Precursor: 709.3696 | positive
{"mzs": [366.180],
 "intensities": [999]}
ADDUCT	[2M+Na]+
FORMULA	C19H25N3O3
PRECURSOR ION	C38H50N6NaO6+
FRAGMENTS	366.180 C19H25N3NaO3+
INSTRUMENT	Bruker timsTOF Pro 2
COLLISION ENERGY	stepped 20/40/60 eV
CCS	266.2
